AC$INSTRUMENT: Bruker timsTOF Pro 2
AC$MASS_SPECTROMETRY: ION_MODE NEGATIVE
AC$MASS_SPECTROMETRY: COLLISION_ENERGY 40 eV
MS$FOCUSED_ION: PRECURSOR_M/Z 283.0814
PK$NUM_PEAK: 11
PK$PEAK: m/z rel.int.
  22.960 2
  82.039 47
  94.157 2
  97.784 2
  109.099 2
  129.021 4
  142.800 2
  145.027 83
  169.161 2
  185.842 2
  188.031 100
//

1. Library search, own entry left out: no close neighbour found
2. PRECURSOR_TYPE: [M-H]-
3. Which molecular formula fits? C12H11F3N4O
4. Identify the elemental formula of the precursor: C12H10F3N4O-
5. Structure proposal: Cc1nc(CNC(=O)c2ccc(C(F)(F)F)cc2)n[nH]1
